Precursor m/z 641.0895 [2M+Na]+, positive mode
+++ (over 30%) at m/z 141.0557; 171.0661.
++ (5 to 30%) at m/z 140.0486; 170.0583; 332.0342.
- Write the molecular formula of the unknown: C14H15NO3S2
- Identify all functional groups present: alcohol; aniline nitrogen; sulfonamide; benzene ring; thiophene
- Putative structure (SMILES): Cc1ccc(S(=O)(=O)N2c3ccccc3CC2CO)s1
- Identify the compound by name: {1-[(5-methylthiophen-2-yl)sulfonyl]-2,3-dihydro-1H-indol-2-yl}methanol
- MS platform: Bruker timsTOF Pro 2
- Collision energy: 60 eV
- CCS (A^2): 234.1
